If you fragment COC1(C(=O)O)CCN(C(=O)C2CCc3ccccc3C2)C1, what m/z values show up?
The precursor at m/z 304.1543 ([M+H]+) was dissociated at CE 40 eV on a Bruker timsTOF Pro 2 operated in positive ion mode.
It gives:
(86.0608,2) = C4H8NO+ | (91.0549,18) = C7H7+ | (100.0763,15) = C5H10NO+ | (116.0627,4) = C9H8+ | (129.0702,5) = C10H9+ | (131.0863,100) = C10H11+ | (146.0817,7) = C6H12NO3+
